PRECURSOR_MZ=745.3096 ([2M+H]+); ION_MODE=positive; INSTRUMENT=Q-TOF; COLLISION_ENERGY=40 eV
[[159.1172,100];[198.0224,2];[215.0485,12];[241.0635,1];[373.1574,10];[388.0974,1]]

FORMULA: C20H24N2O3S
SMILES: Cc1ccc(S(N)(=O)=O)cc1C(=O)NC(C)c1ccc2c(c1)CCCC2
